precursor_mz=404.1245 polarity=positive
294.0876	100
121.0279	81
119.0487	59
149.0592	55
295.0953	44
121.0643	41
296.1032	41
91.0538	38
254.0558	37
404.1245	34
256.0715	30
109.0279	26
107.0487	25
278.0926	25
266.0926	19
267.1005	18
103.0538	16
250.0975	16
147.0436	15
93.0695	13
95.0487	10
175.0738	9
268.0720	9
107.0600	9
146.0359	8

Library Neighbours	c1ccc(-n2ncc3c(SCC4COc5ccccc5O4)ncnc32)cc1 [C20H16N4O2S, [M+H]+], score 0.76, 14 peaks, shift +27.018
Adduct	[M+H]+
Formula	C22H17N3O5
Smiles	O=C(Nc1cnn(CC2COc3ccccc3O2)c1)c1cc(=O)c2ccccc2o1
Instrument	Orbitrap ID-X
Collision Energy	45% (normalized)
